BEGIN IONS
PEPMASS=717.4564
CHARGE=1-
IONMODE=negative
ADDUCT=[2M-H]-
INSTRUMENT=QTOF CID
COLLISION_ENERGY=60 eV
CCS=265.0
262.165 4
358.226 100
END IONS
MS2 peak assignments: 358.226 C19H28N5O2-, 262.165 C13H20N5O-
Molecular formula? C19H29N5O2
How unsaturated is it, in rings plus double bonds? 8
Canonical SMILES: Cc1n[nH]nc1C(=O)N1CCC2(CCCC2NC(=O)CC2CC2C)CC1
